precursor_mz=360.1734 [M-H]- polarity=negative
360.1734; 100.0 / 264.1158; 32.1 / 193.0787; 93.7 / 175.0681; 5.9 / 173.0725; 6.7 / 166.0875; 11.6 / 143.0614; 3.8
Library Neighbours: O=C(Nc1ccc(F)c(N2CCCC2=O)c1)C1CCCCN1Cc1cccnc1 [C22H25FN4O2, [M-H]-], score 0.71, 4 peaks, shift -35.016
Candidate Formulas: C19H24FN3O3 (+1.4 ppm), C16H29Cl2N5 (+1.9 ppm), C16H25F6NO (-9.3 ppm); 58 CHNOPSFCl formulas within 10 ppm
Formula: C19H24FN3O3
Fragments: 264.1158 C13H15FN3O2-, 193.0787 C10H10FN2O-, 175.0681 C10H8FN2-, 173.0725 C10H9N2O-, 166.0875 C9H12NO2-
Rdbe: 9
Groups: amide, lactam, benzene ring, aryl fluoride
Smiles: CC(NC(=O)C1CCCC1)C(=O)Nc1ccc(F)c(N2CCCC2=O)c1
Instrument: Bruker timsTOF Pro 2
Collision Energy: 20/40/60 eV combined
Ccs: 199.6
